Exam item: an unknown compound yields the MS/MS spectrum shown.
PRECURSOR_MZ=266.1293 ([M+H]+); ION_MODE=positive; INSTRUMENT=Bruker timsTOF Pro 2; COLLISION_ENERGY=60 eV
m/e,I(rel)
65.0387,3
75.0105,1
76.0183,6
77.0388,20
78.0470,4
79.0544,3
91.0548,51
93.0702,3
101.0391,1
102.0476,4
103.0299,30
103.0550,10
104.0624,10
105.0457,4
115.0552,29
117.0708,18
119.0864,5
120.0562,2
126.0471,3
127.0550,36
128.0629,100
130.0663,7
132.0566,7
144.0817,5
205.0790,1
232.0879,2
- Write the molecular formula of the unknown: C16H15N3O
- Candidate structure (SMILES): N#Cc1ccc(N2CCc3ccccc3C2CO)nc1
